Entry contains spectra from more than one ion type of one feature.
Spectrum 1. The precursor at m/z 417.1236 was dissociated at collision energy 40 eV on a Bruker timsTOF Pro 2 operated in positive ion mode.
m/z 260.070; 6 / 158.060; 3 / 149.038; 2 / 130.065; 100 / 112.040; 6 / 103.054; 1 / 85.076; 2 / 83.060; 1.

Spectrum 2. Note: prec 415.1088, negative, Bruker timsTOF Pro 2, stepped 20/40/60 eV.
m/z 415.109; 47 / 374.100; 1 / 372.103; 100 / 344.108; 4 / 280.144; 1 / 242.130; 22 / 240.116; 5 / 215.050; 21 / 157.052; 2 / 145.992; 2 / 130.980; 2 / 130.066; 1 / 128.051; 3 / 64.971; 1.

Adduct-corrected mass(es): 416.1163 from 417.1236 as [M+H]+; 416.1161 from 415.1088 as [M-H]-.
{"formula": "C19H20N4O5S", "fragments": "from the [M-H]- precursor, 372.103 C18H18N3O4S-, 344.108 C17H18N3O3S-, 242.130 C14H16N3O-, 215.050 C8H11N2O3S-", "smiles": "NC(=O)c1ccc(S(=O)(=O)N2CCN(C(=O)Cc3c[nH]c4ccccc34)CC2)o1"}
